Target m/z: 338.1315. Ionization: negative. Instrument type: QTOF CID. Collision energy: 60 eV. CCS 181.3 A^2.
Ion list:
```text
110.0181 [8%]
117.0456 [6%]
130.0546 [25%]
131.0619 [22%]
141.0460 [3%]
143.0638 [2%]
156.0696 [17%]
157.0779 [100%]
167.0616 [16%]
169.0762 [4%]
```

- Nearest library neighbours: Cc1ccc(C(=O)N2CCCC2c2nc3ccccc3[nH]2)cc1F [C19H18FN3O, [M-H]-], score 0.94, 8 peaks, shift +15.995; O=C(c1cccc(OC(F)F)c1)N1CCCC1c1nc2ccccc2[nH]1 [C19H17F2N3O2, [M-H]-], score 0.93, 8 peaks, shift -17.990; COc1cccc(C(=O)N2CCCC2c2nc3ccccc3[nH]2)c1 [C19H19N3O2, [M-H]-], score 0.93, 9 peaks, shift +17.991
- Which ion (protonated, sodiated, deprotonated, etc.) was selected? [M-H]-
- Provide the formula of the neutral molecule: C19H18FN3O2
- Determine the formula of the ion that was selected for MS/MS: C19H17FN3O2-
- Peak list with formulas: 169.0762 C11H9N2-, 167.0616 C11H7N2-, 156.0696 C10H8N2-, 131.0619 C8H7N2-, 117.0456 C7H5N2-
- Identified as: 2-[1-(3-fluoro-4-methoxybenzoyl)pyrrolidin-2-yl]-1H-1,3-benzodiazole
- Compound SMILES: COc1ccc(C(=O)N2CCCC2c2nc3ccccc3[nH]2)cc1F
